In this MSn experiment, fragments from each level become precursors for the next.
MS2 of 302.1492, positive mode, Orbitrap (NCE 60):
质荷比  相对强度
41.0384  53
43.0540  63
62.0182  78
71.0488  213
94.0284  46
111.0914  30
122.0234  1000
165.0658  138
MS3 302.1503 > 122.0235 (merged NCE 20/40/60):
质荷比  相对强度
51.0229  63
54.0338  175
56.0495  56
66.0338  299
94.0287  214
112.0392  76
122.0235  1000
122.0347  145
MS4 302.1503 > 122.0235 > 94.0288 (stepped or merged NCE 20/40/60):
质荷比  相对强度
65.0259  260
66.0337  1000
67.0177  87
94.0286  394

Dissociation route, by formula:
C16H20N3O3+ -(C10H16N2O)-> C6H4NO2+ -(CO)-> C5H4NO+
- Adduct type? [M+H]+
- Give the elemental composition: C16H19N3O3
- Tentative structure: O=C(NCCn1cccc1)c1ccc(OC2CCOC2)nc1
